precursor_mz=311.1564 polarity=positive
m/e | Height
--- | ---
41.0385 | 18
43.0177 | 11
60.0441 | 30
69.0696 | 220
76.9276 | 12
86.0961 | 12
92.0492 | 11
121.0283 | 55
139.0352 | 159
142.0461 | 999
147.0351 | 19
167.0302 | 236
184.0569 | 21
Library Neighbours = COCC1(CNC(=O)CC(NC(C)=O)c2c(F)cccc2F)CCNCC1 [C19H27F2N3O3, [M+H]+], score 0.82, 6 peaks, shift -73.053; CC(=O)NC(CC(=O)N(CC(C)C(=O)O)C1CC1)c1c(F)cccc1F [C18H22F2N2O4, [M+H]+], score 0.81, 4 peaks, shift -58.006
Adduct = [M+H]+
Formula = C16H20F2N2O2
Precursor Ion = C16H21F2N2O2+
Name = N-cyclopentyl-3-(2,6-difluorophenyl)-3-acetamidopropanamide
Smiles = CC(=O)NC(CC(=O)NC1CCCC1)c1c(F)cccc1F
Instrument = Orbitrap ID-X
Collision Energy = 60% (normalized)
